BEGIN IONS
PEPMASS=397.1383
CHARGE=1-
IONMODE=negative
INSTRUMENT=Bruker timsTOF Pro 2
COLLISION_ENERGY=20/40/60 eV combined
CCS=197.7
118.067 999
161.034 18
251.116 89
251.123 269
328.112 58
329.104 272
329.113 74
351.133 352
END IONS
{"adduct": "[M+HCOO]-", "formula": "C18H19F3N2O2", "fragments": "351.133 C18H18F3N2O2-, 118.067 C8H8N-", "smiles": "O=C(NCc1ccccc1)NCc1ccc(COCC(F)(F)F)cc1"}
